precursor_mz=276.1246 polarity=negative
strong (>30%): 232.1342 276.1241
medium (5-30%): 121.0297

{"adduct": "[M-H]-", "formula": "C15H19NO4", "fragments": "232.1342 C14H18NO2-, 121.0297 C7H5O2-", "neutral_losses": "CO2 (carbon dioxide) to 232.1342", "smiles": "CC1CN(C(=O)c2ccc(C(=O)O)cc2)CC(C)(C)O1", "instrument": "Bruker timsTOF Pro 2", "collision_energy": "20 eV"}
